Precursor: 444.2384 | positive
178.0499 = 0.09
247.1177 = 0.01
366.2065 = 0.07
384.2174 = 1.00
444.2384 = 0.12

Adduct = [M+H]+
Neutral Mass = 443.2308
Formula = C25H33NO6
Rdbe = 10
Name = Stachyin A
Smiles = CC(=O)OC1CC2(C)C(CCC(C)C23Cc2c(O)cc4c(c2O3)CNC4=O)C(C)(C)C1O
Instrument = Orbitrap ID-X
Collision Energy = NCE 15%
